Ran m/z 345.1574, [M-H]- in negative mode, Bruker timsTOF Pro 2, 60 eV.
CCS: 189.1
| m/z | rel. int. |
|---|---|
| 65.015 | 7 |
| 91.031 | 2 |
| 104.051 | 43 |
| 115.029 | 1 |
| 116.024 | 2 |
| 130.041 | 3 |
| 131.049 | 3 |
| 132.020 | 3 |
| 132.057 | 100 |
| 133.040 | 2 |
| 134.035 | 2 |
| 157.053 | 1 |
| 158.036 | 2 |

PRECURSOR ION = C17H21N4O4-
FRAGMENTS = 132.057 C7H6N3-; 104.051 C7H6N-
FORMULA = C17H22N4O4
SMILES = CCOC1CC(NC(=O)c2cnn3ccc(C)nc23)(C(=O)O)C1(C)C
